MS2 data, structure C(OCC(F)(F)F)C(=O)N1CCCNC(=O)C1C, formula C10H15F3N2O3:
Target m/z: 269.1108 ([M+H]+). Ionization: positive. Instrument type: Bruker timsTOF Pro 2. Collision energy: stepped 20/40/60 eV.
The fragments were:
masses = [83.011, 113.022, 142.048, 168.064, 170.043, 198.074, 226.070, 241.117, 269.112];
heights = [5, 45, 13, 3, 15, 100, 9, 43, 10];
Ion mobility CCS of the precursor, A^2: 151.7
